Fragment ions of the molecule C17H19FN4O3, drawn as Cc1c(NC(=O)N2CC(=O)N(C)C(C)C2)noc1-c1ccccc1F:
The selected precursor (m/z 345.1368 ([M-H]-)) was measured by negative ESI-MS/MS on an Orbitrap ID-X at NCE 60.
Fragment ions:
41.9980[1000](CNO-)  75.0234[85](C6H3-)  95.0296[168](C6H4F-)
116.0508[82]  144.0448[352]  145.0526[169]
